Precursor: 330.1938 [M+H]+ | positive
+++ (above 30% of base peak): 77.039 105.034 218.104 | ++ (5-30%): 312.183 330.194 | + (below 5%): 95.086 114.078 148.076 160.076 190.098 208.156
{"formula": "C17H23N5O2", "neutral_losses": "H2O (water) to 312.183", "smiles": "C1CCCCC1(O)Cn1nnc(CN(C)C(=O)c2ccccc2)n1", "instrument": "Bruker timsTOF Pro 2", "collision_energy": "stepped 20/40/60 eV", "ccs": "181.8"}
